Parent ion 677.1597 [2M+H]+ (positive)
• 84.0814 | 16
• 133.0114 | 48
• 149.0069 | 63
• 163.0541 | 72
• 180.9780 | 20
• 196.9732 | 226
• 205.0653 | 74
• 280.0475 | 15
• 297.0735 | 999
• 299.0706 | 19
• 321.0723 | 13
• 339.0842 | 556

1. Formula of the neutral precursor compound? C15H18N2O3S2
2. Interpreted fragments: 196.9732 C8H5O2S2+; 133.0114 C8H5S+
3. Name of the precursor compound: N-[(1-acetylpyrrolidin-3-yl)methyl]-1-benzothiophene-3-sulfonamide
4. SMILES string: CC(=O)N1CCC(CNS(=O)(=O)c2csc3ccccc23)C1
5. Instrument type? Bruker timsTOF Pro 2
6. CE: 60 eV
7. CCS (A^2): 245.8
